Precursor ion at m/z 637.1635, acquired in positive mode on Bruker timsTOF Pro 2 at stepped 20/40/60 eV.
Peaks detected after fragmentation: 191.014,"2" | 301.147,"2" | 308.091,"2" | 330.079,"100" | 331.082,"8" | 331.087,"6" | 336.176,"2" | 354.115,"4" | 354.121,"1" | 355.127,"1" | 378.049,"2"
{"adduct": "[2M+Na]+", "formula": "C15H17NO4S", "smiles": "CC(C)C(NS(=O)(=O)c1ccc2ccccc2c1)C(=O)O"}
